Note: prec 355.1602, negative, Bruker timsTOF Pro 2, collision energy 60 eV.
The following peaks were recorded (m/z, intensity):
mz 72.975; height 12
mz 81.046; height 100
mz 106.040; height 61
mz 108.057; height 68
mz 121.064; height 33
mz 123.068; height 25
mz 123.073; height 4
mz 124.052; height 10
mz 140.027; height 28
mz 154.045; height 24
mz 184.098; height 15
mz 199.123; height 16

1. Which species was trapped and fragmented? [M-H]-
2. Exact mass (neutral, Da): 356.1671
3. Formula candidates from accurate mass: C19H24N4OS (+1.1 ppm), C15H29FO6S (+1.7 ppm), C14H28O10 (-2.2 ppm), C18H29ClN2OS (-4.0 ppm), C15H24N4O6 (-5.9 ppm); 60 CHNOPSFCl formulas within 10 ppm
4. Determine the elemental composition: C19H24N4OS
5. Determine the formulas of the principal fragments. 154.045 C6H8N3S-, 140.027 C5H6N3S-, 108.057 C5H6N3-, 106.040 C5H4N3-, 72.975 C2HOS-
6. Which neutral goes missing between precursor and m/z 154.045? C13H15NO
7. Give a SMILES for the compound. Cc1cc(N)nc(SCC(=O)NC(C)c2ccc3c(c2)CCCC3)n1
